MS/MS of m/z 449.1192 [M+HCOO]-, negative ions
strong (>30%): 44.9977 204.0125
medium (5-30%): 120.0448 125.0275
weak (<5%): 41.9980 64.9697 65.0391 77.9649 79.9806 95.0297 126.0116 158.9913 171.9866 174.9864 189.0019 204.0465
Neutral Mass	404.1206
Candidate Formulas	C20H21FN2O4S (+1.0 ppm), C20H19ClF2N4O (-1.4 ppm), C20H24N2O3S2 (-4.5 ppm); 92 CHNOPSFCl formulas within 5 ppm
Formula	C20H21FN2O4S
Diagnostic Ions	41.9980 = cyanate
Groups	amide; methoxy; sulfonamide; benzene ring; piperidine; pyrrolidine; aryl fluoride
Smiles	C1C2CC(NC(=O)c3ccccc3)C(C2)N1S(=O)(=O)c1cc(F)ccc1OC
Instrument	Orbitrap ID-X
Collision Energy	60% (normalized)
